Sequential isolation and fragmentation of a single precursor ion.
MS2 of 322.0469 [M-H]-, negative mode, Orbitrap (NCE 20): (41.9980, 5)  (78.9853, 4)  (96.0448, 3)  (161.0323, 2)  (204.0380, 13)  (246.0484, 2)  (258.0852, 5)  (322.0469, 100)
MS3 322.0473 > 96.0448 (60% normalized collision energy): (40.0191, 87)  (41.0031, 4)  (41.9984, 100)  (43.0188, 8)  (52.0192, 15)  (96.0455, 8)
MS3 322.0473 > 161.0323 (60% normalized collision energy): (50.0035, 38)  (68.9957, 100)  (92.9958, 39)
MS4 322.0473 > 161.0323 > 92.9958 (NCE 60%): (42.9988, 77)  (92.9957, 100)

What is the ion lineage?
C11H11F3N3O3S- -(C6H5F3N2O2S)-> C5H6NO-
C11H11F3N3O3S- -(C5H7NO3S)-> C6H4F3N2-
FORMULA: C11H12F3N3O3S
SMILES: Cc1nc(C(=O)NC2CCS(=O)(=O)C2)cc(C(F)(F)F)n1
